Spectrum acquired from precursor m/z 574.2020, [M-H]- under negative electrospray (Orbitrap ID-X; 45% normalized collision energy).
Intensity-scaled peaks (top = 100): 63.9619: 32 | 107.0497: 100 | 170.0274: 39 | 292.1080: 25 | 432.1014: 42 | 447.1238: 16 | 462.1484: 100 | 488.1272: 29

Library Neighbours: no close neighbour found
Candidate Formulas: C31H33N3O6S (+0.5 ppm), C23H36F2N7O2PS2 (+2.6 ppm), C19H34F5N3O11 (-3.6 ppm); 268 CHNOPSFCl formulas within 5 ppm
Formula: C31H33N3O6S
Rdbe: 17
Groups: amide; methoxy; sulfonamide; carbamate; benzene ring; indole
Smiles: COc1cc(C(=O)NS(=O)(=O)c2ccccc2C)ccc1Cc1cn(C)c2ccc(NC(=O)OC3CCCC3)cc12
Name: zafirlukast
